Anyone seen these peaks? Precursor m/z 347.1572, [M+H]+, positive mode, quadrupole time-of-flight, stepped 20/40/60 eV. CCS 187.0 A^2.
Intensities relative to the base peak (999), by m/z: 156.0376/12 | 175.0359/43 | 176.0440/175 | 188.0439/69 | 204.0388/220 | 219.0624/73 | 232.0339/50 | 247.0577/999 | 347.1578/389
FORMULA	C19H20F2N2O2
SMILES	COc1ccc(-c2ccc(C(=O)N3CCC(CN)C3)c(F)c2)c(F)c1
NAME	1-(1-{2',3-difluoro-4'-methoxy-[1,1'-biphenyl]-4-carbonyl}pyrrolidin-3-yl)methanamine
